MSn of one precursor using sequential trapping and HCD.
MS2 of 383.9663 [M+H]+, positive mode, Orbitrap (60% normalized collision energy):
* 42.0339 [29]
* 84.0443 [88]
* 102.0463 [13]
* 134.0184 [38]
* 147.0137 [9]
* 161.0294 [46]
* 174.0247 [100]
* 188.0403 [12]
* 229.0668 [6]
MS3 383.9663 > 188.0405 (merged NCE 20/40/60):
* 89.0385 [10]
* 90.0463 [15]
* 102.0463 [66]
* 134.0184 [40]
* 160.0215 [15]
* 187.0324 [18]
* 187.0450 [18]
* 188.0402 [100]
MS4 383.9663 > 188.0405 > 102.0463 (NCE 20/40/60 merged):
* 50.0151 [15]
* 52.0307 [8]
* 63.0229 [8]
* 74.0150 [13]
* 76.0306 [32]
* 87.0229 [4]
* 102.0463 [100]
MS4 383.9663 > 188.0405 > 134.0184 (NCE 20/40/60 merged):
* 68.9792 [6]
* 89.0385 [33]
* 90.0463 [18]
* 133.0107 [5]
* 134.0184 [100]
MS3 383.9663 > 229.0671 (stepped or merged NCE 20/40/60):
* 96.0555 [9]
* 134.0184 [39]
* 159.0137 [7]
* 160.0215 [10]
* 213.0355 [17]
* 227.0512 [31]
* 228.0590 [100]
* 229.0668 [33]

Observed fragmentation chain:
C13H11IN3OS+ -(C3H3INO)-> C10H8N2S+ -(C2H2N2)-> C8H6S+
C13H11IN3OS+ -(CIO)-> C12H11N3S+
formula: C13H10IN3OS
smiles: CC1=NN(c2nc(-c3ccc(I)cc3)cs2)C(=O)C1
